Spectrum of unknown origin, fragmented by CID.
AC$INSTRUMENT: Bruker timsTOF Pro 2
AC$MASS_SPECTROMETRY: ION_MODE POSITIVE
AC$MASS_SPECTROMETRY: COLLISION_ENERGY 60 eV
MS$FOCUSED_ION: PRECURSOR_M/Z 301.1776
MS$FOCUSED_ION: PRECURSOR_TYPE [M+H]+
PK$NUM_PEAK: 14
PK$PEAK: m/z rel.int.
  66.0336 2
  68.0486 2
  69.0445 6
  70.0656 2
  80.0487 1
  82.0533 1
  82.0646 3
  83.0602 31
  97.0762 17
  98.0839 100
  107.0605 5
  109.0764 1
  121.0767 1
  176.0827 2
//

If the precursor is [M+H]+, then M = 301.1776 - 1.0073 = 300.1703 Da.
22 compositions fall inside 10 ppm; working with C15H20N6O (+1.5 ppm; RDBE 9).
Fragments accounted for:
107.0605 C6H7N2+, loss of C9H14N4O
98.0839 C5H10N2+, loss of C10H11N4O
97.0762 C5H9N2+, loss of C10H12N4O
83.0602 C4H7N2+, loss of C11H14N4O
69.0445 C3H5N2+, loss of C12H16N4O
Fragment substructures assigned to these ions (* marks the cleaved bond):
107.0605 *c1cc(C)nc(C)n1
98.0839 *C1CN(*)CCN1C
97.0762 *C1CN(*)CCN1C
83.0602 *C(*)c1ncc[nH]1
Assigned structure Cc1cc(C(=O)N2CCN(C)C(c3ncc[nH]3)C2)nc(C)n1; molecular formula C15H20N6O.
